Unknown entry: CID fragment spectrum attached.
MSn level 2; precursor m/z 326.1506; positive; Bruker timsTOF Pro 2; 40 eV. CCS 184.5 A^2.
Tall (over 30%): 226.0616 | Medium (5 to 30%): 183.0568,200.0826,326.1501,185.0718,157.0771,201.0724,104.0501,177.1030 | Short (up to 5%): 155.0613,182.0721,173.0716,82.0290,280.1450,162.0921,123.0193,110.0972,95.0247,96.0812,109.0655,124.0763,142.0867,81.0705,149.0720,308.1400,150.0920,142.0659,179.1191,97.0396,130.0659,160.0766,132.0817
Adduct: [M+H]+
Neutral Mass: 325.1426
Formula: C18H19N3O3
Groups: carboxylic acid; amide; benzene ring; pyrimidine
Smiles: O=C(NC1CCCCC1C(=O)O)c1cnc(-c2ccccc2)nc1
